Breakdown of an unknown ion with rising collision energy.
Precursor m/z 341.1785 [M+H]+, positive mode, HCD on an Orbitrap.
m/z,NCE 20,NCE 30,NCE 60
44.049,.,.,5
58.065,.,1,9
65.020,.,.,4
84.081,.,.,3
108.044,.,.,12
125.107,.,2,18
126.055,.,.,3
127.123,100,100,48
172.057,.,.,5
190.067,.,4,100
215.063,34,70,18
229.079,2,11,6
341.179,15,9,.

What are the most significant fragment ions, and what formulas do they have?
229.079 C10H11F2N2O2+; 215.063 C9H9F2N2O2+; 127.123 C7H15N2+; 125.107 C7H13N2+; 108.044 C6H6NO+
Formula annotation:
C16H22F2N4O2
Give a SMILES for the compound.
CN1CC2CN(C(=O)NCc3cc(OCC(F)F)ccn3)CC2C1
